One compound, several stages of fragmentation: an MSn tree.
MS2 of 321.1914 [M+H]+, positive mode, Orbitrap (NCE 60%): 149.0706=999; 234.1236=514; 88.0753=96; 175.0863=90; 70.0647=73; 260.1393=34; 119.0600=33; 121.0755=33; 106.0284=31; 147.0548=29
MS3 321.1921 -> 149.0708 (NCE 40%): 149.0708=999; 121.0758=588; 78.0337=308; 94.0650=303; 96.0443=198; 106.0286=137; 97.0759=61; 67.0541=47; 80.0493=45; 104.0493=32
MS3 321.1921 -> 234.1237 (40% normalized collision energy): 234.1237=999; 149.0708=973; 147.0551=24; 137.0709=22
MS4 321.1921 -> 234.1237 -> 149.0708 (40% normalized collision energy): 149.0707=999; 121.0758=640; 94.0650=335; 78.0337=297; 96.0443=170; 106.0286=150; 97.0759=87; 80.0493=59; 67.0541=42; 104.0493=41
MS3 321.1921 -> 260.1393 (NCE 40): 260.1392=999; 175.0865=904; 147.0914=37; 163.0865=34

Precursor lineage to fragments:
C16H25N4O3+ -(C8H16N2O2)-> C8H9N2O+
C16H25N4O3+ -(C4H9NO)-> C12H16N3O2+ -(C4H7NO)-> C8H9N2O+
C16H25N4O3+ -(C2H7NO)-> C14H18N3O2+
Formula	C16H24N4O3
Smiles	O=C(c1ccc(N2CCN(CCO)CC2)nc1)N1CCOCC1
Name	2-{4-[5-(4-morpholinylcarbonyl)-2-pyridinyl]-1-piperazinyl}ethanol
